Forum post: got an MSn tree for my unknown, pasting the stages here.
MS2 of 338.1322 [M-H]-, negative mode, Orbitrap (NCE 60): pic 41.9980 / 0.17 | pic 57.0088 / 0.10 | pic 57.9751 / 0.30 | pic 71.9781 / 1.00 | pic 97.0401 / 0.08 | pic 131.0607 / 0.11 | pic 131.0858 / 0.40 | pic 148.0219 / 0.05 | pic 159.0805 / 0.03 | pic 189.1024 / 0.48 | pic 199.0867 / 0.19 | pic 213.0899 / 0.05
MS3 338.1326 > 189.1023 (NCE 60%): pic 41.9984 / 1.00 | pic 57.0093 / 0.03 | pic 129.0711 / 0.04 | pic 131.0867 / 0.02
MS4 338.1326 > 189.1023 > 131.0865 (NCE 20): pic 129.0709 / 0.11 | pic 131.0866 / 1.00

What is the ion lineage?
C19H20N3OS- -(C8H7NS)-> C11H13N2O- -(CH2N2O)-> C10H11-
1. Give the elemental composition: C19H21N3OS
2. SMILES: Cc1ccc(C2CC2C(=O)NNC(=S)NCc2ccccc2)cc1
